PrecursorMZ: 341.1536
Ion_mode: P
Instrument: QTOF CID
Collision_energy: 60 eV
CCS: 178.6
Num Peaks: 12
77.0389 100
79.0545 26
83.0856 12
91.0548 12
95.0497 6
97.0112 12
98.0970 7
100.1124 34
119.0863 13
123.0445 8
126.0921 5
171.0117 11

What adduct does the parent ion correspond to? [M+H]+
Computed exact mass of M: 340.1457
Assign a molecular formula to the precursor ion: C16H25N2O4S+
Suggest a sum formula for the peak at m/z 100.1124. C6H14N+
From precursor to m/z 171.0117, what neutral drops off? C9H18N2O
Neutral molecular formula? C16H24N2O4S
RDBE: 6
Any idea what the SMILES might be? C1C(C)CCCN1C(=O)CCNS(=O)(=O)c1ccccc1OC
Title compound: 2-methoxy-N-[3-(3-methylpiperidin-1-yl)-3-oxopropyl]benzene-1-sulfonamide
